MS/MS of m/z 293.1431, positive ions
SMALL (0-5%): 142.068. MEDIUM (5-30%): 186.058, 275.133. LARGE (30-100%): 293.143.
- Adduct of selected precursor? [M+H]+
- MolecularFormula: C14H20N4OS
- Annotated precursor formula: C14H21N4OS+
- Enter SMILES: c1(NC(=O)c2csc(C(C)(C)C)n2)cn(C)nc1CC
- Which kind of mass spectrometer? Orbitrap ID-X
- Collision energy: NCE 20
